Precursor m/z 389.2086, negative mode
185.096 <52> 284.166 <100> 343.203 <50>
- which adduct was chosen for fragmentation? [M+HCOO]-
- Possible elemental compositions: C11H30FN6O3P (+0.9 ppm), C20H28N2O3 (+1.2 ppm), C17H29FN2O4 (-2.1 ppm), C17H32ClF3O (+3.0 ppm); 26 CHNOPSFCl formulas within 10 ppm
- Provide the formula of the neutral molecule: C20H28N2O3
- Structure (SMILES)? Cc1ccccc1C1(C(=O)N2CCCC(O)(CC(N)=O)C2)CCCC1
- Known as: 2-{3-hydroxy-1-[1-(2-methylphenyl)cyclopentanecarbonyl]piperidin-3-yl}acetamide
- Which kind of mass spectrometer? Bruker timsTOF Pro 2
- Energy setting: 20/40/60 eV combined
- Collision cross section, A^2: 188.4
